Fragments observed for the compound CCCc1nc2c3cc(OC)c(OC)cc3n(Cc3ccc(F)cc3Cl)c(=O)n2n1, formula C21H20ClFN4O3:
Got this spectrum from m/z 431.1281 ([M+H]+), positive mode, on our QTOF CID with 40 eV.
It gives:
143.007 999
260.091 74
273.098 41
288.122 64
431.128 36
Collision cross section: 201.4
